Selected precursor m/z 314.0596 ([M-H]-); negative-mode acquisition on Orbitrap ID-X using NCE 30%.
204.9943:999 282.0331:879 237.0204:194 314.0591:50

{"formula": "C15H13N3O3S", "fragments": "282.0331 C14H8N3O2S-; 237.0204 C9H7N3O3S-; 204.9943 C8H3N3O2S-", "neutral_losses": "CH4O (methanol) to 282.0331", "name": "[2-(methoxycarbonylamino)-1H-benzimidazol-5-yl]-oxido-phenylsulfanium", "smiles": "COC(=O)Nc1nc2ccc([S+]([O-])c3ccccc3)cc2[nH]1"}
